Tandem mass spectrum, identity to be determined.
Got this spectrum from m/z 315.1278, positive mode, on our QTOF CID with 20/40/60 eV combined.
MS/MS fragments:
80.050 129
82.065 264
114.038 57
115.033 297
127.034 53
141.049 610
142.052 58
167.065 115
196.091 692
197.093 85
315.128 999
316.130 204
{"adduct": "[M+H]+", "neutral_mass": "314.1201", "precursor_ion": "C16H19N4OS+", "fragments": "196.091 C9H14N3S+, 141.049 C6H9N2S+, 115.033 C4H7N2S+", "formula": "C16H18N4OS", "rdbe": "10", "groups": "tertiary amine; aniline nitrogen; benzene ring; piperazine; thiazole", "smiles": "C1CN(Cc2nc3ccccc3o2)CCN1c1nc(C)cs1"}
